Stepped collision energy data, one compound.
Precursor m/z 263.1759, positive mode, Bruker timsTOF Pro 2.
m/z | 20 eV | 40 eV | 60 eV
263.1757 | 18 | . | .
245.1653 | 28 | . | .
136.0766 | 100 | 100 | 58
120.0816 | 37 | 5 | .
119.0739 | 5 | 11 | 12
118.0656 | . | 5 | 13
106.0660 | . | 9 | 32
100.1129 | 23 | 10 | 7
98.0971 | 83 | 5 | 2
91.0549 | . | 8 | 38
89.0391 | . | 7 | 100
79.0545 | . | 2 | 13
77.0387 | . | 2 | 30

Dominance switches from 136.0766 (C8H10NO+) to 89.0391 (C7H5+) across the collision energy range.
Adduct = [M+H]+
Fragments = 245.1653 C15H21N2O+; 136.0766 C8H10NO+; 120.0816 C8H10N+; 119.0739 C8H9N+; 118.0656 C8H8N+; 106.0660 C7H8N+; 100.1129 C6H14N+; 98.0971 C6H12N+
Formula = C15H22N2O2
Smiles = O=C(CNc1cccc(CO)c1)N1CCCCCC1
Name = 1-(azepan-1-yl)-2-{[3-(hydroxymethyl)phenyl]amino}ethan-1-one
